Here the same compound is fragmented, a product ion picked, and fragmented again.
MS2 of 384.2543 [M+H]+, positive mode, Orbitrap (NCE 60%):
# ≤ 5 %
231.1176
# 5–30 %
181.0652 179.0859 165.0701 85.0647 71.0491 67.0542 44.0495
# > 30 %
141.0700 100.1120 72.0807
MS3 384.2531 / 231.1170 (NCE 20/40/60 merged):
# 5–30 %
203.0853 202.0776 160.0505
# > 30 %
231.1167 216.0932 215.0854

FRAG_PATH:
C24H34NO3+, minus C6H19NO3 gives C18H15+
formula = C24H33NO3
smiles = C(COC(=O)C(Cc1cccc2ccccc12)CC1CCCO1)N(CC)CC
